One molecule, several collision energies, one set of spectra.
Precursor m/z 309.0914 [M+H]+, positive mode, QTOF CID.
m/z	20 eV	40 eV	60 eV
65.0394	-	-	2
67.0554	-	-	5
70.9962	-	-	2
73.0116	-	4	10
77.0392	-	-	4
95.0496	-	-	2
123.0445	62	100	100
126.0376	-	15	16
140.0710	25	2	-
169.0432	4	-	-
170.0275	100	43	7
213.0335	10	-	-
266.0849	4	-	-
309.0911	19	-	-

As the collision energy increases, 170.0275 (C7H8NO2S+) gives way to 123.0445 (C7H7O2+) as the dominant ion.
Exercise: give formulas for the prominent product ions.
170.0275 C7H8NO2S+; 140.0710 C7H10NO2+; 126.0376 C6H8NS+; 123.0445 C7H7O2+
Which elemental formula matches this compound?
C14H16N2O4S
Please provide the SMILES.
Cc1cc(C)c(C(=O)NC(C)c2nc(C)c(C(=O)O)s2)o1
